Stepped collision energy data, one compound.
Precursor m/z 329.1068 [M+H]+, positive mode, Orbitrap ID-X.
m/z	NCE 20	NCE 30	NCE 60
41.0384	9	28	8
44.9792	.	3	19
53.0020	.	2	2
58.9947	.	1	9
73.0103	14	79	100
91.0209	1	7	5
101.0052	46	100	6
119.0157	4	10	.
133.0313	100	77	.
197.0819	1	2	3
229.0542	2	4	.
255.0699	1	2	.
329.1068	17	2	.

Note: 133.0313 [C5H9O2S+] is the top peak at low CE, replaced by 73.0103 [C3H5S+] once the energy is high.
- Give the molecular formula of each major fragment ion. 133.0313 C5H9O2S+; 119.0157 C4H7O2S+; 101.0052 C4H5OS+; 73.0103 C3H5S+; 41.0384 C3H5+
- What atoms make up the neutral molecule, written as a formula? C16H16N4O2S
- Any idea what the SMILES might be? COC(=O)CC(C)Sc1ccc2nnc(-c3ccccc3)n2n1
